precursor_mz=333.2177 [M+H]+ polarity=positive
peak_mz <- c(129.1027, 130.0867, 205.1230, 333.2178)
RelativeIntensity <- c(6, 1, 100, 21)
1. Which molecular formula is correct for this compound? C19H28N2O3
2. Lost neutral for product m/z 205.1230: C6H12N2O
3. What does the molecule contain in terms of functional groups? amide; lactam; phenol; benzene ring
4. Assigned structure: c1c(C(C)C)cc(C(C)C)c(O)c1C(=O)NC1CCC(=O)N(C)C1
5. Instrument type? Bruker timsTOF Pro 2
6. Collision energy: 20 eV
7. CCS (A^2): 193.4
